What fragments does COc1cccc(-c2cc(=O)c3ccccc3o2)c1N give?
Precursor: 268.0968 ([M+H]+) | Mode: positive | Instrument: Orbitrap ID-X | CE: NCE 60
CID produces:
above 30% of base peak at m/z 121.0277,133.0516.
5-30% at m/z 105.0566 [C7H7N+],148.0752,236.0708.
below 5% at m/z 65.0380,117.0566,134.0594,225.0785 [C14H11NO2+],252.0658.
